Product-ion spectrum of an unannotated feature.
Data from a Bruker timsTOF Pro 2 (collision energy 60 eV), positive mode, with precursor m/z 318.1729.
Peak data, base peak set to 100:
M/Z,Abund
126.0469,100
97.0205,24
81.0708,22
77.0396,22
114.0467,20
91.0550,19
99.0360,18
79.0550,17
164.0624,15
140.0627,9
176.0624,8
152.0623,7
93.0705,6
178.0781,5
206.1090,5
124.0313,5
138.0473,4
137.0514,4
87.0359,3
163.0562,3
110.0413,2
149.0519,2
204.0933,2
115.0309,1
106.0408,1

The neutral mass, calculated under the [M+H]+ assumption, is 318.1729 - 1.0073 = 317.1656 Da.
For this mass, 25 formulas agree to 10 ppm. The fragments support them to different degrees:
C16H20FN5O +1.4 ppm, 100%
C13H21F2N5O2 -2.2 ppm, 92%
C14H25FN3O2P -3.8 ppm, 95%
Given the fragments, C16H20FN5O is the most plausible formula (+1.4 ppm; RDBE 9).
Breaking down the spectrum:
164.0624 C8H7FN3+, loss of C8H14N2O
140.0627 C6H7FN3+, loss of C10H14N2O
126.0469 C5H5FN3+, loss of C11H16N2O
114.0467 C4H5FN3+, loss of C12H16N2O
99.0360 C4H4FN2+, loss of C12H17N3O
97.0205 C4H2FN2+, loss of C12H19N3O
81.0708 C6H9+, loss of C10H12FN5O
Hence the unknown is CC(C)c1noc(C23CCCC2CN(c2ncc(F)cn2)C3)n1, corresponding to C16H20FN5O.
